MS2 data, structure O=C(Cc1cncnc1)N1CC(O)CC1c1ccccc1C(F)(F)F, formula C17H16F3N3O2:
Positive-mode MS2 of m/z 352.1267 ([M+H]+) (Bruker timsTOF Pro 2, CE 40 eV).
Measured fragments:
msms = [(93.045, 0.28, "C5H5N2+"), (94.053, 0.15, "C5H6N2+"), (95.061, 0.47, "C5H7N2+"), (121.040, 1.00), (123.055, 0.18, "C6H7N2O+"), (147.061, 0.34), (150.069, 0.11), (153.051, 0.16, "C9H7F2+"), (153.066, 0.29), (154.065, 0.27, "C11H8N+"), (174.071, 0.51), (180.077, 0.75, "C8H10N3O2+"), (190.067, 0.18, "C11H9FNO+"), (192.062, 0.13, "C11H8F2N+"), (192.082, 0.75, "C11H11FNO+"), (194.078, 0.56, "C11H10F2N+"), (210.073, 0.19, "C11H10F2NO+"), (214.084, 0.23, "C11H11F3N+"), (230.080, 0.44, "C11H11F3NO+"), (352.128, 0.31, "C17H17F3N3O2+")]
